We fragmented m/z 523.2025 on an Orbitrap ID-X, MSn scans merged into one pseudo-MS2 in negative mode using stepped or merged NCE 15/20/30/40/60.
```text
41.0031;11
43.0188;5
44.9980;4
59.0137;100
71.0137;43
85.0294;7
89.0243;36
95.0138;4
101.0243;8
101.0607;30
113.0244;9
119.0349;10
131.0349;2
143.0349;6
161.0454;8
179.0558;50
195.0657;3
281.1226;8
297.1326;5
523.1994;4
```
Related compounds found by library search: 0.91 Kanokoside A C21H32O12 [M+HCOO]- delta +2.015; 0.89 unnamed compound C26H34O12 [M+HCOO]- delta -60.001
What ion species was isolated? [M+HCOO]-
Calculate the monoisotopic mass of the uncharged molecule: 478.2050
Formula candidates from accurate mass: C21H34O12 (-1.5 ppm), C15H31Cl2F3N10 (-4.0 ppm), C21H38Cl2F2O5 (-4.5 ppm), C18H29ClF2N8O3 (+5.0 ppm); 130 CHNOPSFCl formulas within 5 ppm
Formula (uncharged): C21H34O12
Q: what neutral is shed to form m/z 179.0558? C16H24O8
Which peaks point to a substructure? 113.0244 = hexuronic-acid or hexose ring fragment, 59.0137 = acetate or sugar cross-ring ion
NP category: Terpenoids > Monoterpenoids
Propose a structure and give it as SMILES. CC(C)CC(=O)OC1OC=C(COC2OC(CO)C(O)C(O)C2O)C2CC(O)C(O)(CO)C12
Identity: Kanokoside B
State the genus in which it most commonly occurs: Viburnum
